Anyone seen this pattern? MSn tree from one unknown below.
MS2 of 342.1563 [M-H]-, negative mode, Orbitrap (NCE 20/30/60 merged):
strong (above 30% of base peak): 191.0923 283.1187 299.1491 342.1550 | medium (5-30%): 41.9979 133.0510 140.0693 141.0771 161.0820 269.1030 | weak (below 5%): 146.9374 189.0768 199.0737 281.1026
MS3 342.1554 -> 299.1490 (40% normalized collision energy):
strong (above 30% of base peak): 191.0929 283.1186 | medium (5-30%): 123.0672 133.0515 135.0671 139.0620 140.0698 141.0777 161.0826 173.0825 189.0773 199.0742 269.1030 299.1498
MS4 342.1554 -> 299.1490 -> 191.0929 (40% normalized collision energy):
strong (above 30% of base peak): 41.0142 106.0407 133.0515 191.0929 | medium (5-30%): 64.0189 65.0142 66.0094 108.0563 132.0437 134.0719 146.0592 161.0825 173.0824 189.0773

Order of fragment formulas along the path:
C17H20N5O3- -(CHNO)-> C16H19N4O2- -(C7H8O)-> C9H11N4O-
Q: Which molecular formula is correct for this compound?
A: C17H21N5O3
Q: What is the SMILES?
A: COc1ccc(C2C(C(N)=O)=C(C)Nc3nc(CCCO)nn32)cc1
